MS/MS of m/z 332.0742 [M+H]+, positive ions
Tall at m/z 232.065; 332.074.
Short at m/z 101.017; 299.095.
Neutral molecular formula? C13H13N7S2. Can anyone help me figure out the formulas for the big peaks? 232.065 C10H10N5S+. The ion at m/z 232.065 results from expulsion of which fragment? C3H4N2S. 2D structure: Cc1nnc(SCc2nc(N)nc(Nc3ccccc3)n2)s1. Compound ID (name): 6-{[(5-methyl-1,3,4-thiadiazol-2-yl)sulfanyl]methyl}-N-phenyl-1,3,5-triazine-2,4-diamine. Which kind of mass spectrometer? Orbitrap ID-X. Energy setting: NCE 20%.
